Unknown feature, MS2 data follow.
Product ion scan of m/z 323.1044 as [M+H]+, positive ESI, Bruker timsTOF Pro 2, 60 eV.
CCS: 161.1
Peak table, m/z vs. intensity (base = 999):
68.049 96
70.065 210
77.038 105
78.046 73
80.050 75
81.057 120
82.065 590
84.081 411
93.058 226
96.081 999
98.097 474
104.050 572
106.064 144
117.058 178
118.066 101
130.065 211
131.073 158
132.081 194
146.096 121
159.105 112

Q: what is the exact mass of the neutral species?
322.0963
Q: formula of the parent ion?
C13H18F3N2O2S+
Assigned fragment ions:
104.050 C7H6N+, 96.081 C6H10N+, 82.065 C5H8N+
Determine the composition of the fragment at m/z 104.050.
C7H6N+
Neutral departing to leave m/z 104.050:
C6H12F3NO2S
Which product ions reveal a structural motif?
70.065 = pyrrolinium (proline/pyrrolidine immonium)
Empirical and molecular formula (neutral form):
C13H17F3N2O2S
double_bond_equivalents:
5
Annotated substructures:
tertiary amine, aniline nitrogen, benzene ring, pyrrolidine, trifluoromethyl
Report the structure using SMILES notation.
CN1CCC(CNc2ccccc2S(=O)(=O)C(F)(F)F)C1
